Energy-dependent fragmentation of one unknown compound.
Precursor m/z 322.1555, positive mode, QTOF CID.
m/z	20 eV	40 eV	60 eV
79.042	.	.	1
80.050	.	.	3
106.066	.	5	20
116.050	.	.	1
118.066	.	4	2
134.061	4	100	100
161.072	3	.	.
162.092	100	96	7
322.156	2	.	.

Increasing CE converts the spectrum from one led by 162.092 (C10H12NO+) to one led by 134.061 (C8H8NO+).
Which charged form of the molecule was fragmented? [M+H]+. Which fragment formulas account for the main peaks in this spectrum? 162.092 C10H12NO+; 134.061 C8H8NO+; 106.066 C7H8N+. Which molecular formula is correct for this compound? C19H19N3O2. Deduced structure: O=C(NC1CCCOC1c1ccncc1)c1ccc2[nH]ccc2c1.
